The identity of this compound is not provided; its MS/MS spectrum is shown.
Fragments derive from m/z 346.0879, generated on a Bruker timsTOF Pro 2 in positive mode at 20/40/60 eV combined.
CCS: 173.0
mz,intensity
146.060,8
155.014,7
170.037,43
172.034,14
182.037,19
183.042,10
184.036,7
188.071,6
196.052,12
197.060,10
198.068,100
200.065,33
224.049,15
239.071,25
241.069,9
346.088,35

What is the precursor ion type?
[M+H]+
Neutral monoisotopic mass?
345.0802
Elemental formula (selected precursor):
C15H21ClNO4S+
Give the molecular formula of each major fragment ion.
198.068 C10H13ClNO+, 182.037 C9H9ClNO+, 170.037 C8H9ClNO+
The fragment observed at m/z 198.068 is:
C10H13ClNO+
Which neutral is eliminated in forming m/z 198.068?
C5H8O3S
Assigned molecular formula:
C15H20ClNO4S
Ring/double-bond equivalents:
6
Does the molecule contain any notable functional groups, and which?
amide; methoxy; benzene ring; aryl chloride
Any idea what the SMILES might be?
COc1ccc(Cl)c2c1N(C(=O)CS(=O)(=O)C(C)C)CCC2
